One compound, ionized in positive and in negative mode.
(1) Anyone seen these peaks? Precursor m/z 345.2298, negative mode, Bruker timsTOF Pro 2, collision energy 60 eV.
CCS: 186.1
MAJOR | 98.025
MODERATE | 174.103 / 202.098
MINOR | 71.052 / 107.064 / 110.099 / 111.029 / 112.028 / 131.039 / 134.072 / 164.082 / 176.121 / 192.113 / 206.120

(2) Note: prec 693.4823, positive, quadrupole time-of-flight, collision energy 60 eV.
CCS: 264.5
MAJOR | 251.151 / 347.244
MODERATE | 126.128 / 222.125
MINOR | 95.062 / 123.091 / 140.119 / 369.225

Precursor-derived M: 346.2371 from 345.2298 as [M-H]-, 346.2375 from 693.4823 as [2M+H]+.
FORMULA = C19H30N4O2
FRAGMENTS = from the [2M+H]+ precursor, 347.244 C19H31N4O2+; 251.151 C12H19N4O2+; 222.125 C11H16N3O2+; 126.128 C8H16N+
SMILES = Cc1[nH]ncc1CCCNC(=O)C1CC(=O)N(C2CCC(C)CC2)C1
